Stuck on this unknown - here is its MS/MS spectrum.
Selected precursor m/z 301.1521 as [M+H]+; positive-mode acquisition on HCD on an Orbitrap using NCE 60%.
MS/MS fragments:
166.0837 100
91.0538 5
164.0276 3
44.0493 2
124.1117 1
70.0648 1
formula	C15H19F3N2O
name	N-benzyl-2-[4-(trifluoromethyl)piperidin-1-yl]acetamide
smiles	O=C(CN1CCC(C(F)(F)F)CC1)NCc1ccccc1
